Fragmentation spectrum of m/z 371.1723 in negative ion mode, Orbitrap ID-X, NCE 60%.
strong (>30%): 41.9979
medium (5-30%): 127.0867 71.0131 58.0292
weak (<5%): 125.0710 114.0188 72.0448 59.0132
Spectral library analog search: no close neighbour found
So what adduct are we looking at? [M-H]-
Which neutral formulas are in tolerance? C19H24N4O4 (-0.5 ppm), C18H32Cl2F2O (-0.7 ppm), C12H29FN6O2S2 (+4.9 ppm); 38 CHNOPSFCl formulas within 5 ppm
Q: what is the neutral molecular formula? C19H24N4O4
Precursor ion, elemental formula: C19H23N4O4-
Annotated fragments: 58.0292 C2H4NO-; 41.9979 CNO-
Ontology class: Organoheterocyclic compounds > Indoles and derivatives > Tryptamines and derivatives
Connectivity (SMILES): O=C(O)CCNC(=O)N1CCN(C(=O)CCc2c[nH]c3ccccc23)CC1
Proper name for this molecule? N-({4-[3-(1H-indol-3-yl)propanoyl]piperazin-1-yl}carbonyl)-beta-alanine
